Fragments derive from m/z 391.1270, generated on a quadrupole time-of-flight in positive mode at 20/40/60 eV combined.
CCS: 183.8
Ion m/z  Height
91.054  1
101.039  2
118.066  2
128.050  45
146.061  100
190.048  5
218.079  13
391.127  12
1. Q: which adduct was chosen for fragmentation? [M+H]+
2. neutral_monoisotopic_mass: 390.1191
3. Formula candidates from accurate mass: C15H29ClFO4PS (+0.1 ppm), C20H17F3N2O3 (+1.5 ppm), C11H19FN10OS2 (+7.3 ppm), C11H19N8O6P (+8.2 ppm), C14H24F2O8S (+9.6 ppm); 154 CHNOPSFCl formulas within 10 ppm
4. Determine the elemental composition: C20H17F3N2O3
5. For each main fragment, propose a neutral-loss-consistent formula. 218.079 C10H11F3NO+, 190.048 C8H7F3NO+, 128.050 C9H6N+
6. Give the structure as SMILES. O=C1CC(C(=O)N2CCCc3cc(OC(F)(F)F)ccc32)c2ccccc2N1
